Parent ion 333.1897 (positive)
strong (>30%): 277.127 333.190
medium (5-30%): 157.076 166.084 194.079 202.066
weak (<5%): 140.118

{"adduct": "[M+H]+", "neutral_mass": "332.1824", "formula": "C15H23F3N4O", "neutral_losses": "C4H8 (butene) to 277.127", "smiles": "CC(C)(C)n1cc(NC(=O)C2CCCN(CC(F)(F)F)C2)cn1", "instrument": "Orbitrap ID-X", "collision_energy": "NCE 20%"}
